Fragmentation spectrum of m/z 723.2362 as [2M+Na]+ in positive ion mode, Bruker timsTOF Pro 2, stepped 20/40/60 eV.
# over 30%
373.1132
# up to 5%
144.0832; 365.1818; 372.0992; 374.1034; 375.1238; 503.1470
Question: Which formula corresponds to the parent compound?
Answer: C18H17F3N2O2
Question: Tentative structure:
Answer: CC(=O)Nc1cccc(C(=O)NCCc2ccc(C(F)(F)F)cc2)c1
Question: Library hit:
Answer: 3-acetamido-N-{2-[4-(trifluoromethyl)phenyl]ethyl}benzamide
